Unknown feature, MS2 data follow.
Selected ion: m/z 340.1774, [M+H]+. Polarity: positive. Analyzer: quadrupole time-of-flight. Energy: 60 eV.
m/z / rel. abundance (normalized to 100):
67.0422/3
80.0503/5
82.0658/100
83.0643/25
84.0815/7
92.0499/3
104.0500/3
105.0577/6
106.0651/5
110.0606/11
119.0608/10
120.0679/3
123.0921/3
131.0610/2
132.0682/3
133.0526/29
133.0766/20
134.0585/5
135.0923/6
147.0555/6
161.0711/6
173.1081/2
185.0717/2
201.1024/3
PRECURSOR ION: C18H22N5O2+
FORMULA: C18H21N5O2
SMILES: Cn1ccnc1C1CCCN1CC(=O)N1CC(=O)Nc2ccccc21
